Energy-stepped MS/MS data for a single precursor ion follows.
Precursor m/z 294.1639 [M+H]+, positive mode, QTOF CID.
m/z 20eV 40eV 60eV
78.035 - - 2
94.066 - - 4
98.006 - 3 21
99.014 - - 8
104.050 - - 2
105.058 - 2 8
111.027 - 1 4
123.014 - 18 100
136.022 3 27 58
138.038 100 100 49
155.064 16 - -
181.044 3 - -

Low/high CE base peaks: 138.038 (C7H8NS+) / 123.014 (C6H5NS+).
{"fragments": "155.064 C7H11N2S+; 138.038 C7H8NS+; 136.022 C7H6NS+; 123.014 C6H5NS+; 98.006 C4H4NS+", "formula": "C15H23N3OS", "smiles": "O=C(NC1CCCCCC1)NC(c1nccs1)C1CC1"}
